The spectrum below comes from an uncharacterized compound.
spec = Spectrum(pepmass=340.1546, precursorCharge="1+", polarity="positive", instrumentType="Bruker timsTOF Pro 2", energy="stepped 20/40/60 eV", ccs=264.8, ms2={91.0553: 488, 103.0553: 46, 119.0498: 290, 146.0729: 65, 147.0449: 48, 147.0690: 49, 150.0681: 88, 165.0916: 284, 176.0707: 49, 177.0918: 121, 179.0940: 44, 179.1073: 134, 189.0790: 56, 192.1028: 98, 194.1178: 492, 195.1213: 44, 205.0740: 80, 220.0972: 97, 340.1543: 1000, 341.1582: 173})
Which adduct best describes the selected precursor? [M+H]+. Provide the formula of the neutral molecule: C20H21NO4. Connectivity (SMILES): COc1cc2c(cc1OC)CN(C(=O)C1Cc3ccccc3O1)CC2.
